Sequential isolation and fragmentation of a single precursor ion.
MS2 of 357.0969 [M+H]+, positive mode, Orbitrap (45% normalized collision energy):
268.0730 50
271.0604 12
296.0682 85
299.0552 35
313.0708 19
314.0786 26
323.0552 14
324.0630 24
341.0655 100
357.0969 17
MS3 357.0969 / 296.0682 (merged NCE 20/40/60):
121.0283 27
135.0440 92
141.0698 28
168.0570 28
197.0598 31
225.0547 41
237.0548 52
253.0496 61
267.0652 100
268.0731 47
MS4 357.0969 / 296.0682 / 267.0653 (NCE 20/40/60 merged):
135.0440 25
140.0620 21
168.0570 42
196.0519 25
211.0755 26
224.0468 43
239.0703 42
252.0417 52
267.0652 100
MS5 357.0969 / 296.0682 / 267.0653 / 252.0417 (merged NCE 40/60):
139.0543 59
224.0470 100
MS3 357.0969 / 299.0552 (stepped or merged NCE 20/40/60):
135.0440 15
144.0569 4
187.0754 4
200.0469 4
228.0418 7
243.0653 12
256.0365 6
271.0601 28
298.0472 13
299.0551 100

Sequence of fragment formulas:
C19H17O7+, minus C2H5O2 gives C17H12O5+, minus CHO gives C16H11O4+, minus CH3 gives C15H8O4+
C19H17O7+, minus C3H6O gives C16H11O6+
1. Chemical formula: C19H16O7
2. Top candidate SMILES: COc1ccc(-c2oc3cc4c(c(OC)c3c(=O)c2OC)OCO4)cc1
